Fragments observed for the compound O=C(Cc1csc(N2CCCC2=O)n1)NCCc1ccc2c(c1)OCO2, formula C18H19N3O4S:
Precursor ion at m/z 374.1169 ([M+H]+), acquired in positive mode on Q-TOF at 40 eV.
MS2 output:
#m/z	Intensität	Zuordnung
91.055	14	C7H7+
119.049	23	C8H7O+
120.069	2
149.060	85	C9H9O2+
153.049	10	C7H9N2S+
181.044	100	C8H9N2OS+
183.040	6
183.059	6	C8H11N2OS+
209.038	20
374.118	2	C18H20N3O4S+
CCS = 174.6
